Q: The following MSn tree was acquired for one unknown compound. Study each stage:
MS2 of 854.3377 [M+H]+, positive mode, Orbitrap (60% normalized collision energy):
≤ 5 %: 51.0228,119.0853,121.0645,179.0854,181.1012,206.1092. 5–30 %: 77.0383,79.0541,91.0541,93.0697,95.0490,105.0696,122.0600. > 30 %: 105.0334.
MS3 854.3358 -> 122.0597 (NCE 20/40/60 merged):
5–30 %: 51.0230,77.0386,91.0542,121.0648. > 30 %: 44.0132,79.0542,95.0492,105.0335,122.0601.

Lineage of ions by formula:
C47H52NO14+ -(C40H44O13)-> C7H8NO+
Which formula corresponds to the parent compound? C47H51NO14
Suggested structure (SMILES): CC(=O)OC1C(=O)C2(C)C(O)CC3OCC3(OC(C)=O)C2C(OC(=O)c2ccccc2)C2(O)CC(OC(=O)C(O)C(NC(=O)c3ccccc3)c3ccccc3)C(C)=C1C2(C)C
Occurs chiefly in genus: Taxus
